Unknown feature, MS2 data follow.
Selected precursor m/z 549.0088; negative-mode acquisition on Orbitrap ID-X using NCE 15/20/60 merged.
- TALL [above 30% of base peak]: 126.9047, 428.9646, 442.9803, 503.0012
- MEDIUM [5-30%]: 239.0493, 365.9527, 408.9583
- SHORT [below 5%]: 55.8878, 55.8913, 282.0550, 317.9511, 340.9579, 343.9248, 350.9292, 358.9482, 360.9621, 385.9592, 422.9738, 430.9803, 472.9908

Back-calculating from [M+HCOO]-, 549.0088 - 44.9982 yields a neutral mass of 504.0106 Da.
Elemental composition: C17H15F2IN4O4, 0.0 ppm, RDBE 11.
Key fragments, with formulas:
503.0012 C17H14F2IN4O4-, loss of formic acid from the adduct (CH2O2)
126.9047 I-, loss of C18H16F2N4O6; iodide
Best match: Cn1c(=O)c(F)c(Nc2ccc(I)cc2F)c2c(=O)n(CC(O)CO)cnc21 [C17H15F2IN4O4]
Likely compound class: Pyrido2,3-dpyrimidines
